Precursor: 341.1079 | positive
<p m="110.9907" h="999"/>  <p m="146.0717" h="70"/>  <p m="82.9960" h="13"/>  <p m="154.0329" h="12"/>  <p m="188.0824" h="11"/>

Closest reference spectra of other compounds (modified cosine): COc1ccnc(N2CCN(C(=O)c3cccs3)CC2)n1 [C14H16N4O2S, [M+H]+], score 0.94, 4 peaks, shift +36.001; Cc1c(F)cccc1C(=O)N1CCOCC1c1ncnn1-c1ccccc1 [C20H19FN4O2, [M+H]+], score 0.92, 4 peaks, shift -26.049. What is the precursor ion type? [M+H]+. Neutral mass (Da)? 340.0994. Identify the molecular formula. C17H16N4O2S. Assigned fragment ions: 146.0717 C8H8N3+, 110.9907 C5H3OS+. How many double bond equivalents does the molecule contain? 12. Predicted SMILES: O=C(c1cccs1)N1CCOCC1c1ncnn1-c1ccccc1. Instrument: Bruker timsTOF Pro 2. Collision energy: 40 eV. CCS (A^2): 174.2.
